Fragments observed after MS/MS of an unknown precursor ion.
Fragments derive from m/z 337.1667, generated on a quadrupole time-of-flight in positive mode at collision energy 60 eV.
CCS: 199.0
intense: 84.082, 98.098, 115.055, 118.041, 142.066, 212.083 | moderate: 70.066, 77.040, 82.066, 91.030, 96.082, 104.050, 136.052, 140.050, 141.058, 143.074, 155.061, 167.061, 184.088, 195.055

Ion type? [M+H]+. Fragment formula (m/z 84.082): C5H10N+. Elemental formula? C19H20N4O2. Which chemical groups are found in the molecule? tertiary amine; benzene ring; pyridine; piperidine. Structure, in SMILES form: CN1CCCC(c2nc(-c3ccc(Oc4ccccc4)nc3)no2)C1.
